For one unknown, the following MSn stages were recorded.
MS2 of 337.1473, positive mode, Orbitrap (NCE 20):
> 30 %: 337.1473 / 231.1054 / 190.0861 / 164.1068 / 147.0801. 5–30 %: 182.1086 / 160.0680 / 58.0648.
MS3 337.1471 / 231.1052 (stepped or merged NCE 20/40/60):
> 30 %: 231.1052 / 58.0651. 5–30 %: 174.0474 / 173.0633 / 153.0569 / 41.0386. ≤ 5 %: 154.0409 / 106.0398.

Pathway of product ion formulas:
C16H19F2N4O2+, minus C7H6O gives C9H13F2N4O+
ADDUCT: [M+H]+
FORMULA: C16H18F2N4O2
SMILES: CC1COc2ccccc2CN1C(=O)Nc1ccn(CC(F)F)n1
